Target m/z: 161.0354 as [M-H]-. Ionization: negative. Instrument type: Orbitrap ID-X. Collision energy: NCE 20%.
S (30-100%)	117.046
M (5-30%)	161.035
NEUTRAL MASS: 162.0429
PRECURSOR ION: C8H5N2O2-
NEUTRAL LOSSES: CO2 (carbon dioxide) to 117.046
FORMULA: C8H6N2O2
GROUPS: carboxylic acid, pyridine
SMILES: c1cc(C(=O)O)nc2cc[nH]c12
NAME: 1H-pyrrolo[3,2-b]pyridine-5-carboxylic acid
